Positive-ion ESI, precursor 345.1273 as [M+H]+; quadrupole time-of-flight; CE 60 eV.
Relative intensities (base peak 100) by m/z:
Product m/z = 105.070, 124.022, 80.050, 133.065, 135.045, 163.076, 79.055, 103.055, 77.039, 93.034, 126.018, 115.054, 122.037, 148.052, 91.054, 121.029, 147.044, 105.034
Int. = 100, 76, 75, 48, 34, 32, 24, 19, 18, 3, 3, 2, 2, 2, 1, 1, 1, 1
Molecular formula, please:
C18H20N2O3S
Can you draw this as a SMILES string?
CC(C)(NC(=O)CSCc1ccncc1)c1ccc2c(c1)OCO2
Which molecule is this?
N-[2-(1,3-dioxaindan-5-yl)propan-2-yl]-2-{[(pyridin-4-yl)methyl]sulfanyl}acetamide
